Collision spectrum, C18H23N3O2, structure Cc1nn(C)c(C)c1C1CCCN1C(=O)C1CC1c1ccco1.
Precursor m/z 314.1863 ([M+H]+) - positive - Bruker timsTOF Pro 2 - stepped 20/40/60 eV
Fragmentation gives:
**Tall** 70.0653; 77.0387; 79.0542; 107.0494; 135.0442; 204.1023; 217.1338; 314.1869
**Medium** 111.0915; 123.0920; 147.0917; 163.1228; 245.1290
**Short** 137.1078; 149.1084; 151.0863
